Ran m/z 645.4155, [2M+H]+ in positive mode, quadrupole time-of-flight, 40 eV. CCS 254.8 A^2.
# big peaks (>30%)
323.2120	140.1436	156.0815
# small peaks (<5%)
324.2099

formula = C21H26N2O
rdbe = 10
groups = amide; aniline nitrogen; benzene ring; piperidine
smiles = C1CCCC2CCCN(C(=O)CNc3cccc4ccccc34)C12
